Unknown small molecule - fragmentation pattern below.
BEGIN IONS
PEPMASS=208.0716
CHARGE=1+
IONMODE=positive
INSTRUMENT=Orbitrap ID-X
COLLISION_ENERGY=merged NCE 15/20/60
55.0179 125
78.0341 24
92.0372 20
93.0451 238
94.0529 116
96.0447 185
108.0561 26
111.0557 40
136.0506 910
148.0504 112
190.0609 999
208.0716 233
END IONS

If [M+H]+ is correct, the neutral compound is 208.0716 - 1.0073 = 207.0643 Da.
For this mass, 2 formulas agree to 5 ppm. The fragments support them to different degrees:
C9H9N3O3 -0.3 ppm, 100%
C7H11F2N3S +0.7 ppm, 15%
C7H11F2N3S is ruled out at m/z 190.0609, a fragment that C9H9N3O3 explains as C9H8N3O2+.
Top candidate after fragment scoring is C9H9N3O3 at -0.3 ppm with RDBE 7.
The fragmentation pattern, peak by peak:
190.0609 C9H8N3O2+, loss of water (H2O)
148.0504 C7H6N3O+, loss of acetic acid (C2H4O2)
136.0506 C6H6N3O+, loss of C3H4O2
55.0179 C3H3O+, loss of C6H7N3O2
Matched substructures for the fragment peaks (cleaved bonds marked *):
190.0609 *C(=O)CCn1nc2ccccn2c1=O
148.0504 *Cn1nc2ccccn2c1=O
136.0506 *n1nc2ccccn2c1=O
55.0179 *CCC(*)=O
The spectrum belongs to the C9H9N3O3 compound c1cccn2c(=O)n(CCC(=O)O)nc12.
